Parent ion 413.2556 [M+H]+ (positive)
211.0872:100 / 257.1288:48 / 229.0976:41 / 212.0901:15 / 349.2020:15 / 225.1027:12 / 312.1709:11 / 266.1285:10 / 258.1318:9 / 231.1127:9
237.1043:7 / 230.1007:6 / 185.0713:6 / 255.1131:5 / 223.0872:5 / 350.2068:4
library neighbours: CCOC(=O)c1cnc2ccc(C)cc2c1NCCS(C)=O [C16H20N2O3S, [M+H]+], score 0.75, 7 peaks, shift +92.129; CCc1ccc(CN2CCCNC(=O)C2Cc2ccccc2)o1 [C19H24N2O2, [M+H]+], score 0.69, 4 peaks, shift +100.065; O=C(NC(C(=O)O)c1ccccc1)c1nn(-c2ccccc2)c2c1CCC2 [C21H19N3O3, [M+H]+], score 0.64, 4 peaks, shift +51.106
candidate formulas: C16H38ClN6O2P (+0.2 ppm), C14H34FN8O3P (+1.9 ppm), C23H32N4O3 (+2.1 ppm), C17H34F2N4O5 (-3.4 ppm), C15H37ClN8OS (-4.0 ppm); 62 CHNOPSFCl formulas within 10 ppm
formula: C23H32N4O3
precursor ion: C23H33N4O3+
fragments: 349.2020 C21H25N4O+; 257.1288 C15H17N2O2+; 229.0976 C13H13N2O2+; 225.1027 C14H13N2O+; 211.0872 C13H11N2O+
rdbe: 10
smiles: CCOC(=O)c1c(N2CCN(CC(=O)NC(C)CC)CC2)nc2ccccc2c1C
instrument: Bruker timsTOF Pro 2
collision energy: 40 eV
ccs: 202.3
